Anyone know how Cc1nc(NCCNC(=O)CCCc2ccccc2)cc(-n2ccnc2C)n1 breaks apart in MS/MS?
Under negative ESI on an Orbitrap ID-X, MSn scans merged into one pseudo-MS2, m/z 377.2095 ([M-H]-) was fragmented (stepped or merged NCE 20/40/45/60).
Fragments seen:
ms2 = [(65.014,15),(81.046,29),(105.046,3),(106.041,5),(122.072,3),(173.083,4),(187.099,3),(188.094,76),(202.110,12),(214.109,3),(231.136,100),(377.208,19)]
